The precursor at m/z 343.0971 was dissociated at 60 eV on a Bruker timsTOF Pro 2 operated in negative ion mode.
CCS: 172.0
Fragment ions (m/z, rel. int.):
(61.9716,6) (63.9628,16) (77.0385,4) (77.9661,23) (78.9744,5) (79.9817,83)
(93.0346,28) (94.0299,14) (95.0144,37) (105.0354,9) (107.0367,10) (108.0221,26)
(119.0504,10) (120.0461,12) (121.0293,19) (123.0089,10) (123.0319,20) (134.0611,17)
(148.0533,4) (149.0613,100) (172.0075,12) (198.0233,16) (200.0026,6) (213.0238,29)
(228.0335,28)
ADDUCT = [M-H]-
NEUTRAL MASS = 344.1042
CANDIDATE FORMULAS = C14H20N2O6S (+0.5 ppm), C10H19F3N6S2 (-6.1 ppm), C20H13FN4O (-8.6 ppm); 90 CHNOPSFCl formulas within 10 ppm
FORMULA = C14H20N2O6S
NAME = 4-(3,4-dihydro-2H-1,5-benzodioxepine-7-sulfonamido)-N-methoxybutanamide
SMILES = CONC(=O)CCCNS(=O)(=O)c1ccc2c(c1)OCCCO2
